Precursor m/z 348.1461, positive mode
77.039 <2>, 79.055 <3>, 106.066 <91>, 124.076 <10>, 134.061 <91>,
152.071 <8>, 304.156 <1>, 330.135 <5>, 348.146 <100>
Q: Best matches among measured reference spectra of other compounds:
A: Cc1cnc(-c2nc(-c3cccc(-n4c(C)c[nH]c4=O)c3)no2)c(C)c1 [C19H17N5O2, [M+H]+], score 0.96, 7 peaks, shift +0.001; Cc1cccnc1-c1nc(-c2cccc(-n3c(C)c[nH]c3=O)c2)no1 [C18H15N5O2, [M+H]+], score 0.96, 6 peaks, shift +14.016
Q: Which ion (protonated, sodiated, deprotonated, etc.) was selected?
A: [M+H]+
Q: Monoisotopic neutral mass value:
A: 347.1382
Q: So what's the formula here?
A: C19H17N5O2
Q: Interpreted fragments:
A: 330.135 C19H16N5O+; 106.066 C7H8N+
Q: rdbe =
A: 14
Q: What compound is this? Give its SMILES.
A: Cc1ccc(-c2nc(-c3cccc(-n4c(C)c[nH]c4=O)c3)no2)nc1C
Q: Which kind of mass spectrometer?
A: Bruker timsTOF Pro 2
Q: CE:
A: 20 eV
Q: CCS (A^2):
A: 190.6
